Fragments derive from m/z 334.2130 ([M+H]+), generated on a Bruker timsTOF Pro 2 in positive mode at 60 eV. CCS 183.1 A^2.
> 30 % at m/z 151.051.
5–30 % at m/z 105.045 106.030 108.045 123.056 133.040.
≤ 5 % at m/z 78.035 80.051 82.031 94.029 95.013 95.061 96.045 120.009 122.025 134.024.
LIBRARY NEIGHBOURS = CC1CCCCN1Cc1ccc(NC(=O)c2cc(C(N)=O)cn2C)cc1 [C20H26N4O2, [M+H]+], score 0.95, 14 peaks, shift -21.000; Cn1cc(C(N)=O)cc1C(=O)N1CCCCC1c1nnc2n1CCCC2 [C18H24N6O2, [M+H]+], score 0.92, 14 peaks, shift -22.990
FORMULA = C18H27N3O3
FRAGMENTS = 151.051 C7H7N2O2+; 133.040 C7H5N2O+; 123.056 C6H7N2O+
SMILES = Cn1cc(C(N)=O)cc1C(=O)N1CCCC1C1CCCCC1(C)O
